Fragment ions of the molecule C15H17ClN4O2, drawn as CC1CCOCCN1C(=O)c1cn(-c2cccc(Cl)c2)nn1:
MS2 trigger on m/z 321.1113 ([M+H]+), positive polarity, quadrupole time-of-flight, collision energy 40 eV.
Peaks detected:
117.0581, 14
138.0113, 14
140.0268, 13
143.0735, 21
145.0527, 10
150.0111, 10
178.0064, 25
180.0218, 100
